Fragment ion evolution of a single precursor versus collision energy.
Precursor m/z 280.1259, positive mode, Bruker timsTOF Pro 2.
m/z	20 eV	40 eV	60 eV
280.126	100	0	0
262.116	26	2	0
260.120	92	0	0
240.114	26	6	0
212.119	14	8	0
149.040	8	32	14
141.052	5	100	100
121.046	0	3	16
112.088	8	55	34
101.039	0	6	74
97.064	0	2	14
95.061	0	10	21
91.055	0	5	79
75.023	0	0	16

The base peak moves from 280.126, C14H16F2N3O+, at the lowest energy to 141.052, C8H7F2+, at the highest.
Adduct: [M+H]+
Formula: C14H15F2N3O
Smiles: Cc1n[nH]c(NC(=O)Cc2cccc(C(F)F)c2)c1C
